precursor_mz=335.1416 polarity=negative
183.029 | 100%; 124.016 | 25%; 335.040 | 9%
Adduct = [M+Cl]-
Formula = C19H24O3
Precursor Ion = C19H24ClO3-
Np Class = Shikimates and Phenylpropanoids > Diarylheptanoids > Linear diarylheptanoids
Smiles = Oc1ccc(CCCCC(O)CCc2ccc(O)cc2)cc1
Name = (+)-Centrolobol
Reported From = Parthenocissus tricuspidata, Acer maximowiczianum and 6 more
Instrument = Orbitrap ID-X
Collision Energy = NCE 15/20/60 merged
